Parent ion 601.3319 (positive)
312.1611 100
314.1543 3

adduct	[2M+Na]+
neutral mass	289.1712
formula	C14H27NO3S
precursor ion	C28H54N2NaO6S2+
instrument	Bruker timsTOF Pro 2
collision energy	40 eV
ccs	267.6
